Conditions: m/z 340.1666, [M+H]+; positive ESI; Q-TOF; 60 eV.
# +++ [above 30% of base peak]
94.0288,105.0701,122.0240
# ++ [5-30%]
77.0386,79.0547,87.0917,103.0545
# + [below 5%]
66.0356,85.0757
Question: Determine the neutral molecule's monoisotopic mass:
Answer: 339.1583
Question: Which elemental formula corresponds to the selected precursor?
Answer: C19H22N3O3+
Question: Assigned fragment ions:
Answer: 122.0240 C6H4NO2+; 105.0701 C8H9+; 103.0545 C8H7+; 94.0288 C5H4NO+; 87.0917 C4H11N2+; 79.0547 C6H7+; 77.0386 C6H5+
Question: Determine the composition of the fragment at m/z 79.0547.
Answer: C6H7+
Question: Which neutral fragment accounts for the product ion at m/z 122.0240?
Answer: C13H18N2O
Question: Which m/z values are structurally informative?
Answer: 77.0386 = phenyl
Question: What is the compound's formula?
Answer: C19H21N3O3
Question: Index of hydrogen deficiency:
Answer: 11
Question: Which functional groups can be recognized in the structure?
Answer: amide; benzene ring; pyridine; piperazine
Question: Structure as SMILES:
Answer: Cc1cccc(CC(=O)N2CCN(C(=O)c3ccc(=O)[nH]c3)CC2)c1
